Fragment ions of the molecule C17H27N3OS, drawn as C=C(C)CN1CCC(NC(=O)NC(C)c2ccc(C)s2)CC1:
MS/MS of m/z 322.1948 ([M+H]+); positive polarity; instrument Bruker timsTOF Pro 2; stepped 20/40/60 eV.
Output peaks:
91.054	80	C7H7+
97.011	204	C5H5S+
125.042	999	C7H9S+
138.128	178	C9H16N+
155.155	133	C9H19N2+
181.134	295	C10H17N2O+
322.195	438	C17H28N3OS+
Collision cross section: 177.7
